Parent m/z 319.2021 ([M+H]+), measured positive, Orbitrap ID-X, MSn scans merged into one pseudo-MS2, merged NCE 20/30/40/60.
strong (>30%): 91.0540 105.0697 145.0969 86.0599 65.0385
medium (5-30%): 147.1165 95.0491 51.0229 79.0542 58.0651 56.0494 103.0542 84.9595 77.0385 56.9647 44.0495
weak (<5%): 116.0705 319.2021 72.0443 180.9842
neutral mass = 318.1943
formula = C18H26N2O3
groups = amide; benzene ring; morpholine
smiles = CNC(=O)C1CN(C(=O)C(Cc2ccccc2)C(C)C)CCO1
